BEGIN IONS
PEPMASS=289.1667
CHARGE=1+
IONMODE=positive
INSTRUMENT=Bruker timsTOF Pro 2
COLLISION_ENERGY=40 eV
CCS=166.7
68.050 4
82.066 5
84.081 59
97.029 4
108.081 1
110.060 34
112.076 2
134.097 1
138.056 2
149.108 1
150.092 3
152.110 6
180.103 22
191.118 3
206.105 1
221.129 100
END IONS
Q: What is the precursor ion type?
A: [M+H]+
Q: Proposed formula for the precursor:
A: C15H21N4O2+
Q: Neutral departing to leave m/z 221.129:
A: C3H4N2
Q: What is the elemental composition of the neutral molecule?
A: C15H20N4O2
Q: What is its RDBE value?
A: 8
Q: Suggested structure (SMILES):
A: Cc1noc(C)c1CC(=O)N1CCCC1Cn1cccn1
Q: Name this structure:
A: 2-(3,5-dimethyl-1,2-oxazol-4-yl)-1-{2-[(1H-pyrazol-1-yl)methyl]pyrrolidin-1-yl}ethan-1-one
